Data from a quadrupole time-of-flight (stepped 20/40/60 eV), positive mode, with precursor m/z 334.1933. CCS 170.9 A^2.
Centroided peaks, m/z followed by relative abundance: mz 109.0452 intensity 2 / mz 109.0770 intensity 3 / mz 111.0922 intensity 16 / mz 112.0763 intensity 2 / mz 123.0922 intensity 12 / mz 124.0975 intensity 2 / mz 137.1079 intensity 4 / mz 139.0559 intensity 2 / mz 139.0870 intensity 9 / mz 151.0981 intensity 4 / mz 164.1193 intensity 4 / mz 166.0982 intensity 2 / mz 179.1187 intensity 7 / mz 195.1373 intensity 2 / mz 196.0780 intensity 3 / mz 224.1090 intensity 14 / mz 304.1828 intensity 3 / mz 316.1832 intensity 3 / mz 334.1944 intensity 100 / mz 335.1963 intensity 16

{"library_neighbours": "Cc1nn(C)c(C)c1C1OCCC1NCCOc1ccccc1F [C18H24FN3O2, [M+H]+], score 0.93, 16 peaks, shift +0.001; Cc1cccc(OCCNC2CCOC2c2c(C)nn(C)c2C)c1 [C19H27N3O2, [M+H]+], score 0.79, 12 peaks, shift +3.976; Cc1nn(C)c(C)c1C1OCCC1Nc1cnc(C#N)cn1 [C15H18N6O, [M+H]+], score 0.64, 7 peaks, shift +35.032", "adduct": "[M+H]+", "candidate_formulas": "C10H26ClF2N7O (+1.4 ppm), C18H24FN3O2 (+2.3 ppm), C12H26F3N3O4 (-4.6 ppm), C21H23N3O (+5.7 ppm), C16H32NO2PS (-9.3 ppm); 28 CHNOPSFCl formulas within 10 ppm", "formula": "C18H24FN3O2", "fragments": "224.1090 C12H15FNO2+; 139.0870 C7H11N2O+; 137.1079 C8H13N2+; 123.0922 C7H11N2+; 111.0922 C6H11N2+", "diagnostic_ions": "109.0452 = fluorobenzyl", "smiles": "c1cc(F)ccc1OCCNC1CCOC1c1c(C)nn(C)c1C"}
